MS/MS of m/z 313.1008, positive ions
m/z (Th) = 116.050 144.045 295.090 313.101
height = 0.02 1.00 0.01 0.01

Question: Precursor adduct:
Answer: [M+H]+
Question: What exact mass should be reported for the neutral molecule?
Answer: 312.0932
Question: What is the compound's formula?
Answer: C17H16N2O2S
Question: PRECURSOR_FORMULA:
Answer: C17H17N2O2S+
Question: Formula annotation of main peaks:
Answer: 144.045 C9H6NO+
Question: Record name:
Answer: N-[2-methoxy-4-(methylsulfanyl)phenyl]-1H-indole-7-carboxamide
Question: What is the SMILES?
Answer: COc1cc(SC)ccc1NC(=O)c1cccc2cc[nH]c12
Question: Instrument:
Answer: Bruker timsTOF Pro 2
Question: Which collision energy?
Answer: 20 eV
Question: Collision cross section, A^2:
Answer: 175.4
